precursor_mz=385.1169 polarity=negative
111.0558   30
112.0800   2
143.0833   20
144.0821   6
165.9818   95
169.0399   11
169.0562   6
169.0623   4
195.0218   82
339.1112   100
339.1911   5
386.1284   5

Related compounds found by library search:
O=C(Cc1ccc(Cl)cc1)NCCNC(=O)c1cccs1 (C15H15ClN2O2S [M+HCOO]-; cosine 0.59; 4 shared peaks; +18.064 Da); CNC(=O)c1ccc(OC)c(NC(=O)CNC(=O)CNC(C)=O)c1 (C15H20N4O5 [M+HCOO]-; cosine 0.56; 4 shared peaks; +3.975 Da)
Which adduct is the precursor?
[M+HCOO]-
What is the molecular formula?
C16H21ClN2O4
Functional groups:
amide; methoxy; benzene ring; pyrrolidine; aryl chloride
Best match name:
(2S,4S)-1-[2-(3-chloro-2-ethoxyphenyl)acetyl]-4-methoxypyrrolidine-2-carboxamide
Propose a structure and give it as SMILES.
C1(OC)CC(C(N)=O)N(C(=O)Cc2cccc(Cl)c2OCC)C1
Which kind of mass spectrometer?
Bruker timsTOF Pro 2
Which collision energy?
20/40/60 eV combined
CCS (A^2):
188.6
